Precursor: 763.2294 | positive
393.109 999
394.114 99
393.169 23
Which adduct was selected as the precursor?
[2M+Na]+
Best-fit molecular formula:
C19H19ClN4O2
MS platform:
Bruker timsTOF Pro 2
CE:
20 eV
CCS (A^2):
256.2
